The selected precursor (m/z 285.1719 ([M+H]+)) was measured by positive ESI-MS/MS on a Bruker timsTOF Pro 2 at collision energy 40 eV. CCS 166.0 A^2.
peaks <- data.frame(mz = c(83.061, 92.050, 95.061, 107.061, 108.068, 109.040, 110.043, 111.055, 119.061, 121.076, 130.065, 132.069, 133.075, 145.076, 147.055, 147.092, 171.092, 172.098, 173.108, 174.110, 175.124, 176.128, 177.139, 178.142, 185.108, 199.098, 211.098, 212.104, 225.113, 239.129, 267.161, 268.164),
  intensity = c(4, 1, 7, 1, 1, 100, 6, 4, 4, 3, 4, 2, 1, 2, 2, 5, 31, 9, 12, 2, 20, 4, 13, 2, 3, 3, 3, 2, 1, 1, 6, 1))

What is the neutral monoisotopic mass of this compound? 284.1637
What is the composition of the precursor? C16H21N4O+
What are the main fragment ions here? 267.161 C16H19N4+, 177.139 C11H17N2+, 175.124 C11H15N2+, 173.108 C11H13N2+, 171.092 C11H11N2+, 147.092 C9H11N2+, 119.061 C7H7N2+, 109.040 C5H5N2O+
Identify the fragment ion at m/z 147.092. C9H11N2+
Which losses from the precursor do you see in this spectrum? H2O (water) to 267.161
Which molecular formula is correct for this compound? C16H20N4O
How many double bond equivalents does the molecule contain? 9
Which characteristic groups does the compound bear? amide; aniline nitrogen; benzene ring; piperidine; pyrazole
SMILES: C1CCCN(c2ccccc2NC(=O)c2cc(C)n[nH]2)C1
